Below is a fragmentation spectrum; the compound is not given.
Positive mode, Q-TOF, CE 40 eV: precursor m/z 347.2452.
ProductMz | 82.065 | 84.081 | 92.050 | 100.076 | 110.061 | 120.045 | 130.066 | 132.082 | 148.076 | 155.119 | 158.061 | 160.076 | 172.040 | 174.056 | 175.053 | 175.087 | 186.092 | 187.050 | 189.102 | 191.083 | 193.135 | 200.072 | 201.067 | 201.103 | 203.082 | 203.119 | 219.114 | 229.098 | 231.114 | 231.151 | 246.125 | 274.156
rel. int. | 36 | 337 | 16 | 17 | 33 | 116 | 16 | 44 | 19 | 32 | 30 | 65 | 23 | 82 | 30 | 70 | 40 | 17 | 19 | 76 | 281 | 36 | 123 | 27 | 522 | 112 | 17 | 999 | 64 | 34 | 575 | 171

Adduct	[M+H]+
Formula	C19H30N4O2
Smiles	CCNC(=O)N1CCC(Nc2cccc(C(=O)N(CC)CC)c2)CC1
Name	4-{[3-(diethylcarbamoyl)phenyl]amino}-N-ethylpiperidine-1-carboxamide
